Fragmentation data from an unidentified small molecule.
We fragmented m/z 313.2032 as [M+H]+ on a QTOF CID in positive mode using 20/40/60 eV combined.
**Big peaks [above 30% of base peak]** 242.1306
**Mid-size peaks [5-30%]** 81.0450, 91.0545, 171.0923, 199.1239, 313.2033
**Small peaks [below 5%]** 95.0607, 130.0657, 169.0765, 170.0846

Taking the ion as [M+H]+, the neutral mass is 313.2032 - 1.0073 = 312.1959 Da.
19 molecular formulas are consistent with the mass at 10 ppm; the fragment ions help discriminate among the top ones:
C15H25FN4O2 -0.7 ppm, 79%
C16H29N2O2P -2.4 ppm, 79%
C18H24N4O +2.9 ppm, 100%
Taking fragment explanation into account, C18H24N4O ranks highest (+2.9 ppm; RDBE 9).
Taking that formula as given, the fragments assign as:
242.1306 C14H16N3O+, loss of pyrrolidine (C4H9N)
199.1239 C13H15N2+, loss of C5H10N2O
95.0607 C5H7N2+, loss of C13H18N2O
91.0545 C7H7+, loss of C11H18N4O; benzyl/tropylium
81.0450 C4H5N2+, loss of C14H20N2O
Cleaved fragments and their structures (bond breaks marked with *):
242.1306 *C(=O)NCc1nccn1CCCc1ccccc1
199.1239 *Cc1nccn1CCCc1ccccc1
91.0545 *Cc1ccccc1
Formula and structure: C18H24N4O; O=C(NCc1nccn1CCCc1ccccc1)N1CCCC1
